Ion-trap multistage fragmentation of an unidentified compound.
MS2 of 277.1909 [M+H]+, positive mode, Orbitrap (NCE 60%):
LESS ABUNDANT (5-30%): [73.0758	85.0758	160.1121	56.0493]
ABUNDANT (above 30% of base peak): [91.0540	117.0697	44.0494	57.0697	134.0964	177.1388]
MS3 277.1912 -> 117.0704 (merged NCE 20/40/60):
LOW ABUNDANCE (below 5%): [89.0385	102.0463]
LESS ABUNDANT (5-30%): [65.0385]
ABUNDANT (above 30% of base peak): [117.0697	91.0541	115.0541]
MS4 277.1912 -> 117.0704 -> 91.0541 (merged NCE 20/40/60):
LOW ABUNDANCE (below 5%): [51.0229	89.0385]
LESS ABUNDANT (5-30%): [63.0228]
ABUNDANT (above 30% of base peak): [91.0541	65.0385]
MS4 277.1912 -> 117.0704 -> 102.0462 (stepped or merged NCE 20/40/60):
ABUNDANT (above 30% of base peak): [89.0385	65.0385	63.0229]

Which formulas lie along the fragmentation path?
C16H25N2O2+ -(C7H16N2O2)-> C9H9+ -(C2H2)-> C7H7+
C16H25N2O2+ -(C7H16N2O2)-> C9H9+ -(CH3)-> C8H6+
Formula	C16H24N2O2
Smiles	CC(C)(C)OC(=O)N1CCNC(Cc2ccccc2)C1
Name	1-BOC-3-BENZYLPIPERAZINE
